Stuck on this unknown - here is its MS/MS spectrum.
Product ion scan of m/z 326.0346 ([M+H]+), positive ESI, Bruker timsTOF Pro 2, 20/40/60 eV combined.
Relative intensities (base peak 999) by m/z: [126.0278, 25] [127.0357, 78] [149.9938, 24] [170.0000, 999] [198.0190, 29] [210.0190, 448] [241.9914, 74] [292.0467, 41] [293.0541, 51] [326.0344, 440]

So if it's [M+H]+, the molecule itself is 326.0346 - 1.0073 = 325.0273 Da.
Formula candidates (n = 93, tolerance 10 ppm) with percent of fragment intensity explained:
C8H12ClF4N3O2S -0.5 ppm, 96%
C9H10F3N5OS2 -1.7 ppm, 100%
C12H9F2N5S2 +1.8 ppm, 100%
C9H8ClN9OS +3.8 ppm, 99%
Parsimony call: C12H9F2N5S2 (+1.8 ppm, RDBE 10) beats C9H10F3N5OS2, which covers the fragments equally but needs more heteroatom kinds.
Breaking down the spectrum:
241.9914 C10H6F2NS2+, loss of C2H4N4
210.0190 C10H6F2NS+, loss of C2H4N4S
Substructure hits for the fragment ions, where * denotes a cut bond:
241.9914 *SCc1nc(-c2c(F)cccc2F)cs1
210.0190 *Cc1nc(-c2c(F)cccc2F)cs1
Hence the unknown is Nc1nnc(SCc2nc(-c3c(F)cccc3F)cs2)[nH]1, corresponding to C12H9F2N5S2.
